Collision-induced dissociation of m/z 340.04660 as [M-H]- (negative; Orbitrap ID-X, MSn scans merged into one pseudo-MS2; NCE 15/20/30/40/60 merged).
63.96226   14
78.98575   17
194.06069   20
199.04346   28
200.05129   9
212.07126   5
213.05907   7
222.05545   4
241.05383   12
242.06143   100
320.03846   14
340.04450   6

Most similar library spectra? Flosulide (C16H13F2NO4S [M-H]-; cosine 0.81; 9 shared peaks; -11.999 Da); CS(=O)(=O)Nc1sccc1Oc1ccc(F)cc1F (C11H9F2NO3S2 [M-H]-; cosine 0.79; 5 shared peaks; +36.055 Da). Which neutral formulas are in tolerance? C15H13F2NO4S (+1.6 ppm), C12H18Cl2FN3OS (+2.1 ppm), C11H12FN7OS2 (+2.9 ppm), C18H12FNO3S (+4.9 ppm); 48 CHNOPSFCl formulas within 5 ppm. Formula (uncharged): C15H13F2NO4S. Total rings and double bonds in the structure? 9. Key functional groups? ketone, aniline nitrogen, sulfonamide, benzene ring, aryl fluoride. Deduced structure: CC(=O)c1ccc(NS(C)(=O)=O)c(Oc2ccc(F)cc2F)c1.
